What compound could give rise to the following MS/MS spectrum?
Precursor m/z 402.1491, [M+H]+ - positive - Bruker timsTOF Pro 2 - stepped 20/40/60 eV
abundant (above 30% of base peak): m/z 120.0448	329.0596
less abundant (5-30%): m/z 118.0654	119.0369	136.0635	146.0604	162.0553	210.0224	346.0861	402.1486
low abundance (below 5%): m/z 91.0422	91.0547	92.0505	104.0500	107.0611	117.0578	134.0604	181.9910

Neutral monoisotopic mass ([M+H]+): 402.1491 - 1.0073 = 401.1418 Da
135 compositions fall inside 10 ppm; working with C20H23N3O4S (+2.2 ppm; RDBE 11).
Proposed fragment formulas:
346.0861 C16H16N3O4S+, loss of butene (C4H8)
329.0596 C16H13N2O4S+, loss of C4H11N
210.0224 C9H8NO3S+, loss of C11H16N2O
146.0604 C9H8NO+, loss of C11H16N2O3S
136.0635 C7H8N2O+, loss of C13H16NO3S
134.0604 C8H8NO+, loss of C12H16N2O3S
120.0448 C7H6NO+, loss of C13H18N2O3S
119.0369 C7H5NO+, loss of C13H19N2O3S
118.0654 C8H8N+, loss of C12H16N2O4S
Product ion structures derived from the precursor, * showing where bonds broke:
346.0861 *NC(=O)c1ccc(NS(=O)(=O)c2ccc3c(c2)CCC(=O)N3)cc1
329.0596 *C(=O)c1ccc(NS(=O)(=O)c2ccc3c(c2)CCC(=O)N3)cc1
210.0224 *S(=O)(=O)c1ccc2c(c1)CCC(=O)N2
146.0604 *c1ccc2c(c1)CCC(=O)N2
The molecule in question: N-tert-butyl-4-(2-oxo-1,2,3,4-tetrahydroquinoline-6-sulfonamido)benzamide (C20H23N3O4S), SMILES CC(C)(C)NC(=O)c1ccc(NS(=O)(=O)c2ccc3c(c2)CCC(=O)N3)cc1.
